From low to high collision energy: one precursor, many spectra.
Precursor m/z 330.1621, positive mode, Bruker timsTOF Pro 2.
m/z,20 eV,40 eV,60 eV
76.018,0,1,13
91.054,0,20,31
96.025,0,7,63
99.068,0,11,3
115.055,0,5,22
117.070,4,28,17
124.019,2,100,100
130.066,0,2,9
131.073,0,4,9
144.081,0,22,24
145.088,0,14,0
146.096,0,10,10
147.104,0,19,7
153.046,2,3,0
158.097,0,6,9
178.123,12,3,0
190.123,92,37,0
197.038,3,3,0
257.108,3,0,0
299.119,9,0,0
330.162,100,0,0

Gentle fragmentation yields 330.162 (C18H21FN3O2+) as the main ion, while stronger fragmentation makes 124.019 (C6H3FNO+) the main ion.
Adduct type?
[M+H]+
Give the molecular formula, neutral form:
C18H20FN3O2
Structure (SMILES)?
CN1CCOC(CNC(=O)c2ccncc2F)C1c1ccccc1
